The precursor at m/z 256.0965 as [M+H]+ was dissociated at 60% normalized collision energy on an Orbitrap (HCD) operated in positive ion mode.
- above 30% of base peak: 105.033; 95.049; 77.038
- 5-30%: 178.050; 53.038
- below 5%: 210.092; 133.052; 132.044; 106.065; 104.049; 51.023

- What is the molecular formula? C15H13NO3
- Assigned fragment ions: 178.050 C9H8NO3+; 105.033 C7H5O+; 77.038 C6H5+; 53.038 C4H5+; 51.023 C4H3+
- Predicted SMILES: O=C(c1ccccc1)c1ccc2n1CCC2C(=O)O
- What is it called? Ketorolac
